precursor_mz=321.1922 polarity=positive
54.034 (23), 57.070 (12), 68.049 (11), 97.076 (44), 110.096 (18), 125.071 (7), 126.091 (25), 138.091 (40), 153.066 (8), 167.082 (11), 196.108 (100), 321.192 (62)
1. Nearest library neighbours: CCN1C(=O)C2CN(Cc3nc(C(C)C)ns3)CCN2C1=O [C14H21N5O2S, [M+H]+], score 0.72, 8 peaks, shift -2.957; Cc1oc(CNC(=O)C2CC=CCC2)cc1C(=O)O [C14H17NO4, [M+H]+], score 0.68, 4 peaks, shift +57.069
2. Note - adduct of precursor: [M+H]+
3. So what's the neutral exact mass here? 320.1848
4. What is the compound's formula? C16H24N4O3
5. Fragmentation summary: 196.108 C9H14N3O2+; 138.091 C8H12NO+; 97.076 C5H9N2+
6. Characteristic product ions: 57.070 = butyl cation
7. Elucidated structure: CCN1C(=O)C2CN(Cc3nc(C(C)(C)C)co3)CCN2C1=O
8. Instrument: Orbitrap ID-X
9. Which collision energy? NCE 20/30/60 merged
